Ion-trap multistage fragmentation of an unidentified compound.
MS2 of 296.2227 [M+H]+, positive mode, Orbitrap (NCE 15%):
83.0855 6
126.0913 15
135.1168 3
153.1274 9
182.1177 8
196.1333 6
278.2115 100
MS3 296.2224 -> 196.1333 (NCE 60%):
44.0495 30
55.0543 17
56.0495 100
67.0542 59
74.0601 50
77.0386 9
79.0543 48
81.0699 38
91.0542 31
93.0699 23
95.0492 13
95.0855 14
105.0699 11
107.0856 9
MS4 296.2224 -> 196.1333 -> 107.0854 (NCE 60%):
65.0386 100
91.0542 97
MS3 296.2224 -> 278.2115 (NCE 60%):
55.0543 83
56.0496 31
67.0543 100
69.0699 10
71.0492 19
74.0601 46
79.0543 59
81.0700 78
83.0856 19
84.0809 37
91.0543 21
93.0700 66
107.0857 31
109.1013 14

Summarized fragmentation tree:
C17H30NO3+ -(C6H12O)-> C11H18NO2+ -(C3H7NO2)-> C8H11+
C17H30NO3+ -(H2O)-> C17H28NO2+
{"formula": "C17H29NO3", "smiles": "CC(O)(CC(=O)NC1CCOC2(CCCCC2)C1)C1CC1"}
